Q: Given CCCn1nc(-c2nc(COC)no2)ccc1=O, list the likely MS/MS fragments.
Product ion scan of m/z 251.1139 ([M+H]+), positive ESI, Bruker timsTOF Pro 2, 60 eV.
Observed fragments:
strong (>30%): 83.0241 95.0237
medium (5-30%): 69.0083 80.0125 123.0190
weak (<5%): 79.0287 108.0537 113.0362
